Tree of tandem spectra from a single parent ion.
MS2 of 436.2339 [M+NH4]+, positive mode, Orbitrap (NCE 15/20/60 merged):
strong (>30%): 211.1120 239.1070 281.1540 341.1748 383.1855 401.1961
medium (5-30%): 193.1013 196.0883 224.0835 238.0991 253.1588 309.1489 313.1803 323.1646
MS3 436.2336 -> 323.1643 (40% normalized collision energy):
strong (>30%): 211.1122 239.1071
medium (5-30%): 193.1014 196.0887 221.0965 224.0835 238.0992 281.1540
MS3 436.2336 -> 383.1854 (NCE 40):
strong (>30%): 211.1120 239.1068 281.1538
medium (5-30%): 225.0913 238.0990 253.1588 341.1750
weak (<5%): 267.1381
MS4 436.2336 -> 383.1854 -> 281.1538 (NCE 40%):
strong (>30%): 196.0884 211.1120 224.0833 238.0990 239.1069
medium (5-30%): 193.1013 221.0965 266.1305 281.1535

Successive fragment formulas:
C23H34NO7+ -(C2H11NO4)-> C21H23O3+
C23H34NO7+ -(H7NO2)-> C23H27O5+ -(C4H6O3)-> C19H21O2+
1. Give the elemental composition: C23H30O7
2. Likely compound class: Diterpenoids
3. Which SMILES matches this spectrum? COC(=O)C1(C)CCC(=O)C2(C)c3c(O)cc(C(C)C)cc3C(O)C(OC(C)=O)C12
